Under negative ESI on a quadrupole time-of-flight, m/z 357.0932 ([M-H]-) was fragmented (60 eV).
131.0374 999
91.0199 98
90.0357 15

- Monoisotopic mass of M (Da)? 358.0999
- What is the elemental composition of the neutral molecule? C15H19FN2O5S
- Note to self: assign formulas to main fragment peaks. 131.0374 C8H5NO-
- Candidate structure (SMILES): CC(=O)Nc1cc(S(=O)(=O)N2CCOCC23CCOC3)ccc1F
